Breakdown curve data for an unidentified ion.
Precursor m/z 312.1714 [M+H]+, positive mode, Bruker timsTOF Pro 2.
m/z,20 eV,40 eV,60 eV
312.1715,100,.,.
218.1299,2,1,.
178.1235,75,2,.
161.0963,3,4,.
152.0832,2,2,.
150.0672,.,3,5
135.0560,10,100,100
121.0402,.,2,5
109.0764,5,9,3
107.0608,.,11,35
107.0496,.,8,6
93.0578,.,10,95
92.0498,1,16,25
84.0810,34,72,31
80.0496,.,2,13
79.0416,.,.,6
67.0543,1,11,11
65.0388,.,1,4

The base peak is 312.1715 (C18H22N3O2+) when the collision energy is low and 135.0560 (C7H7N2O+) when it is high.
Annotate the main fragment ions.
178.1235 C11H16NO+; 135.0560 C7H7N2O+; 107.0608 C6H7N2+; 93.0578 C6H7N+; 92.0498 C6H6N+; 84.0810 C5H10N+; 80.0496 C5H6N+; 67.0543 C5H7+
Formula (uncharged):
C18H21N3O2
Compound:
3-(2-phenoxycyclopentyl)-1-[(pyridin-3-yl)methyl]urea
Deduced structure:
O=C(NCc1cccnc1)NC1CCCC1Oc1ccccc1
